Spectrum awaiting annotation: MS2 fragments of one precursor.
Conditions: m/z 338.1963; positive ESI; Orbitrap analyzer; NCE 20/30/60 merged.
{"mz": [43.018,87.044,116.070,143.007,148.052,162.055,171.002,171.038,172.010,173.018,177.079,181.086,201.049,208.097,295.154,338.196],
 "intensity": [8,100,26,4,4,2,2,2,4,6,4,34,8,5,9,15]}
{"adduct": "[M+H]+", "formula": "C18H27NO5", "smiles": "COc1cc(C2NCCC3(OCCO3)C2(C)C)cc(OC)c1OC"}
